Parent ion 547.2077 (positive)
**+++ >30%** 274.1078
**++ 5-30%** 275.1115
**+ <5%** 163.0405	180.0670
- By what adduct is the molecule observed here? [2M+H]+
- Candidate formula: C15H15NO4
- Which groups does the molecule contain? amide, benzene ring, furan
- SMILES: O=C(NCCc1ccco1)c1ccc2c(c1)OCCO2
- MS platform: Bruker timsTOF Pro 2
- CE: 20 eV
- Collision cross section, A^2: 225.6
